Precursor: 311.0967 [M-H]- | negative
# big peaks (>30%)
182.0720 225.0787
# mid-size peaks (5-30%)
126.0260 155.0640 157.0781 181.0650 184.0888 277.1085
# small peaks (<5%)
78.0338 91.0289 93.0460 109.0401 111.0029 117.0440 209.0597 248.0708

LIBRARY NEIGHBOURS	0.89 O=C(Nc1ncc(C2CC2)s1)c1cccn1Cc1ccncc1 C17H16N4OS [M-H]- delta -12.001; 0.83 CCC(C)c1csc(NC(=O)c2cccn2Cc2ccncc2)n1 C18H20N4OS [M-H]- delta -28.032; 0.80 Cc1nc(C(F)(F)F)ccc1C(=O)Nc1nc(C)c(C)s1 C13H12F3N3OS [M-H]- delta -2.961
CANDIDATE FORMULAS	C16H16N4OS (-1.6 ppm), C9H13FN10S (+3.3 ppm), C21H13FN2 (-7.4 ppm); 48 CHNOPSFCl formulas within 10 ppm
FORMULA	C16H16N4OS
PRECURSOR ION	C16H15N4OS-
SMILES	CCc1cnc(NC(=O)c2cccn2Cc2ccncc2)s1
INSTRUMENT	Bruker timsTOF Pro 2
COLLISION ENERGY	40 eV
CCS	259.3
